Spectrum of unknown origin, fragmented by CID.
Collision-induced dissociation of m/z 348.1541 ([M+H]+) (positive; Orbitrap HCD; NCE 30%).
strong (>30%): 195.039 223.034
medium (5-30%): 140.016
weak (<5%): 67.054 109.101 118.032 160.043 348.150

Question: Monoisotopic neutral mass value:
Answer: 347.1468
Question: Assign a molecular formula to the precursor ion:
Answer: C18H23FN3OS+
Question: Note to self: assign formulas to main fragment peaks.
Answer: 223.034 C10H8FN2OS+, 195.039 C9H8FN2S+
Question: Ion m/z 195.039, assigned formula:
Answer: C9H8FN2S+
Question: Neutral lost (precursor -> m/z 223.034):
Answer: C8H15N
Question: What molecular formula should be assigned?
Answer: C18H22FN3OS
Question: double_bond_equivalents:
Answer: 9
Question: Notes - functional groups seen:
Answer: amide; aniline nitrogen; benzene ring; thiazole; aryl fluoride
Question: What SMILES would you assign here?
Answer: CN(CC(=O)NCCC1=CCCCC1)c1nc2c(F)cccc2s1
